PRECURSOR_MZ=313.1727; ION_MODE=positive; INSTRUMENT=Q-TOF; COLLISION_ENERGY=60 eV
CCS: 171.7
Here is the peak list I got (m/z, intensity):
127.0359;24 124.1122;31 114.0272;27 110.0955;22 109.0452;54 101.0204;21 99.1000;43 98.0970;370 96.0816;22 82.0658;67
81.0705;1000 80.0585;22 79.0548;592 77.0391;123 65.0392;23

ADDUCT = [M+H]+
PRECURSOR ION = C16H23F2N2O2+
DIAGNOSTIC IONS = 109.0452 = fluorobenzyl, 77.0391 = phenyl
FORMULA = C16H22F2N2O2
RDBE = 6
GROUPS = amide; secondary amine; benzene ring; aryl fluoride
SMILES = CC(=O)NC1CCC(NCCOc2ccc(F)cc2F)CC1
NAME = N-(4-{[2-(2,4-difluorophenoxy)ethyl]amino}cyclohexyl)acetamide
